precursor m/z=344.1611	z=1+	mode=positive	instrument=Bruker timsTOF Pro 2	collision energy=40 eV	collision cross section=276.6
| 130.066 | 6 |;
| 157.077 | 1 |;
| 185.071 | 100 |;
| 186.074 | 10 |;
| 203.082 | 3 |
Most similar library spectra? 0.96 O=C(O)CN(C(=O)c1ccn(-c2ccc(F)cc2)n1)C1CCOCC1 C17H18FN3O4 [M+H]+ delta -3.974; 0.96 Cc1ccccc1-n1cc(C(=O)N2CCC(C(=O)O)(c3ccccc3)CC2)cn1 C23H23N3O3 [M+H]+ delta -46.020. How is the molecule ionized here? [M+H]+. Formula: C18H21N3O4. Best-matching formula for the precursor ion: C18H22N3O4+. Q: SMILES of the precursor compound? Cc1ccc(-c2cc(C(=O)N(CC(=O)O)C3CCOCC3)[nH]n2)cc1.
